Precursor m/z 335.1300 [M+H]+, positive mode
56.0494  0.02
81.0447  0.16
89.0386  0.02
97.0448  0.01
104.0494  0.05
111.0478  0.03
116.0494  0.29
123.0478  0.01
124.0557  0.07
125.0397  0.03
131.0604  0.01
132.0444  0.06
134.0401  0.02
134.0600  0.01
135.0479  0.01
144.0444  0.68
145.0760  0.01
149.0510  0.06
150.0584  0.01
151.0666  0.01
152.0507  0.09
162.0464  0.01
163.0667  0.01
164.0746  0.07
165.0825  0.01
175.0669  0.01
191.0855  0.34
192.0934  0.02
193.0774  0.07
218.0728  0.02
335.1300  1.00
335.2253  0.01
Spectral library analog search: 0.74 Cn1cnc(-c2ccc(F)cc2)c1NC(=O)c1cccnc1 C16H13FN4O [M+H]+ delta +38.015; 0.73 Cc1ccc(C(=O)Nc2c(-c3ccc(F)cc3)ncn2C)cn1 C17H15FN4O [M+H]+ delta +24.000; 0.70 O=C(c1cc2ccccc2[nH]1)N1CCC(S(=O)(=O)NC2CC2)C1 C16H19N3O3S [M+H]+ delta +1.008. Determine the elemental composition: C19H15FN4O. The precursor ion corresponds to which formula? C19H16FN4O+. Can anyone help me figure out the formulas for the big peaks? 144.0444 C9H6NO+, 116.0494 C8H6N+, 81.0447 C4H5N2+. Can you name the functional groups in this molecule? amide; nitrile; benzene ring; imidazole; aryl fluoride. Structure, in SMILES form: Cc1c(C#N)cccc1C(=O)Nc1ccc(-n2ccnc2C)c(F)c1. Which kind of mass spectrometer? Orbitrap ID-X. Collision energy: stepped or merged NCE 20/60.
